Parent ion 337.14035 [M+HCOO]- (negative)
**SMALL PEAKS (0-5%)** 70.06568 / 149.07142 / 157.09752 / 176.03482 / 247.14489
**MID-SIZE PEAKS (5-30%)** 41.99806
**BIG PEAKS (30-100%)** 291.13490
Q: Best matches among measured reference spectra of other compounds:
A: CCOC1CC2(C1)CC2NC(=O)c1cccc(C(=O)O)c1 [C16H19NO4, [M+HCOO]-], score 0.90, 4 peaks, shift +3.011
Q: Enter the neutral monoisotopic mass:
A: 292.1423
Q: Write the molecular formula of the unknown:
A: C15H20N2O4
Q: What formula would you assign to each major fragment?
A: 291.13490 C15H19N2O4-; 70.06568 C4H8N-; 41.99806 CNO-
Q: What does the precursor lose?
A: CH2O2 (formic acid from the adduct) to 291.13490
Q: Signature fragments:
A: 41.99806 = cyanate
Q: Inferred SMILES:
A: CC1CC(NC(=O)NCc2cccc(C(=O)O)c2)C(C)O1
Q: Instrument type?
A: Orbitrap ID-X
Q: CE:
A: merged NCE 15/20/60
